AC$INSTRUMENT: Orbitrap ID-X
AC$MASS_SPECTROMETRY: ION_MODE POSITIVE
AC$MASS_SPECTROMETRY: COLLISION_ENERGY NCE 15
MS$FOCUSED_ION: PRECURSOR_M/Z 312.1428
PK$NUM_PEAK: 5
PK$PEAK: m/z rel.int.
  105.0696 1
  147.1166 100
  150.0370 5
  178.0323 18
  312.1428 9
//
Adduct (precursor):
[M+H]+
Neutral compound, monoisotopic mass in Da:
311.1344
Write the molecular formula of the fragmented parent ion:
C19H22NOS+
For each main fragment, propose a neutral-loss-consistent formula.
178.0323 C9H8NOS+; 150.0370 C8H8NS+; 147.1166 C11H15+
State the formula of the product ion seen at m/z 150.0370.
C8H8NS+
Anyone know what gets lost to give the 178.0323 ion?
C10H14
Determine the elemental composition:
C19H21NOS
What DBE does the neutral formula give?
10
Which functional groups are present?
lactam, thioether, benzene ring
Annotation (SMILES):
CC(C)(C)c1ccc(CN2C(=O)CSc3ccccc32)cc1
Proposed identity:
4-(4-tert-butylbenzyl)-2H-1,4-benzothiazin-3(4H)-one
